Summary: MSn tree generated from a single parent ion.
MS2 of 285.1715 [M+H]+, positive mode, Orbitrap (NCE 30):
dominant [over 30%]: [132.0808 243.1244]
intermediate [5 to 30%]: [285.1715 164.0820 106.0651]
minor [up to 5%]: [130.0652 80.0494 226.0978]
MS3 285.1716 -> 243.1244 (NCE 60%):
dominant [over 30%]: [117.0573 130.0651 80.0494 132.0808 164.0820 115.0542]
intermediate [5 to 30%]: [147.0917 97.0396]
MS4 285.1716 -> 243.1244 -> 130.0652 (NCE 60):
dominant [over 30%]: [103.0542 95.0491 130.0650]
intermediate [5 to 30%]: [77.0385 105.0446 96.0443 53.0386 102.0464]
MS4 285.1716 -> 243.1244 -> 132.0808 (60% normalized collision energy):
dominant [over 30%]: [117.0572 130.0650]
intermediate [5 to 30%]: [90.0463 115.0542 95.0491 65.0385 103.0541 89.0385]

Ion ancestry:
C16H21N4O+ -(C3H6)-> C13H15N4O+ -(C4H7N3O)-> C9H8N+
C16H21N4O+ -(C3H6)-> C13H15N4O+ -(C4H5N3O)-> C9H10N+
- Assigned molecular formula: C16H20N4O
- Tentative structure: CC(C)Oc1nccnc1N1CCCC1c1cccnc1
